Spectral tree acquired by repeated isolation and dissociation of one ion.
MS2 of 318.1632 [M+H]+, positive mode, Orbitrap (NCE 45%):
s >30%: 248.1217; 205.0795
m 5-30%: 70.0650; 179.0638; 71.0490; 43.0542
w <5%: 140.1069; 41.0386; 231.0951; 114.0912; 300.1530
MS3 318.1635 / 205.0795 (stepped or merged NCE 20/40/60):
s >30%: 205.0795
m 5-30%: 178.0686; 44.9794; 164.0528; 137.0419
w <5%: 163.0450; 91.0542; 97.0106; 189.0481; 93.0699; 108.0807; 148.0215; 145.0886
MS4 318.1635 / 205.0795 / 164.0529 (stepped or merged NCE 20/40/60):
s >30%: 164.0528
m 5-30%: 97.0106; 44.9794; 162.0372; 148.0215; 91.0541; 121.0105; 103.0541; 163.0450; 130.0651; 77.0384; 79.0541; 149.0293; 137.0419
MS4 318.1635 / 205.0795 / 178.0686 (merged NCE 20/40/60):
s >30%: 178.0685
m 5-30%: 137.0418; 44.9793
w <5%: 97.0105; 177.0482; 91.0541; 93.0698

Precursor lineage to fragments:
C17H24N3OS+, minus C6H11NO gives C11H13N2S+, minus C2H3N gives C9H10NS+
C17H24N3OS+, minus C6H11NO gives C11H13N2S+, minus CHN gives C10H12NS+
Elemental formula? C17H23N3OS
Structure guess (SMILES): CCCC(=O)N1CCN(c2nc3cc(C)cc(C)c3s2)CC1
